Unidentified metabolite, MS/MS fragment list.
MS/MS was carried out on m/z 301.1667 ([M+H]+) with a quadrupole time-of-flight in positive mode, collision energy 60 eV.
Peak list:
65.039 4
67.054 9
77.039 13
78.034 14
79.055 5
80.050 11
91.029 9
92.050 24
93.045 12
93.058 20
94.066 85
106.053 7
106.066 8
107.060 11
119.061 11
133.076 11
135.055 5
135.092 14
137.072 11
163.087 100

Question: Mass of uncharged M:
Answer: 300.1586
Question: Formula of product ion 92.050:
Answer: C6H6N+
Question: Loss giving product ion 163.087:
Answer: C7H10N2O
Question: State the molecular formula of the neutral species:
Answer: C16H20N4O2
Question: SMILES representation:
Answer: O=C(NCCc1ccc[nH]1)c1cc(N2CCOCC2)ccn1
